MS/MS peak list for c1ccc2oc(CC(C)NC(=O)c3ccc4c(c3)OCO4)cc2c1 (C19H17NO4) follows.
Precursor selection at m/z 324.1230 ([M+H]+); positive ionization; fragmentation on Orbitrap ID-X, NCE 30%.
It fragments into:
	(123.0438 11.7)
	(131.0853 10.5)
	(149.0231 100.0)
	(159.0803 72.9)
	(166.0498 41.7)
	(192.0656 2.8)
